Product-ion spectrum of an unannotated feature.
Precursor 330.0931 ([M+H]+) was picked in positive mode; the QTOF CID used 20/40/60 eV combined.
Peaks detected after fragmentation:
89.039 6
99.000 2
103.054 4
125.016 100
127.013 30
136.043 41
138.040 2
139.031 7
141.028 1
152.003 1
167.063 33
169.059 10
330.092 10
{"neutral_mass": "329.0852", "diagnostic_ions": "125.016 = chlorobenzyl", "formula": "C15H20ClNO3S", "rdbe": "6", "groups": "amide, benzene ring, aryl chloride", "smiles": "CC(C)C(C(=O)N1CC(S(C)(=O)=O)C1)c1cccc(Cl)c1"}
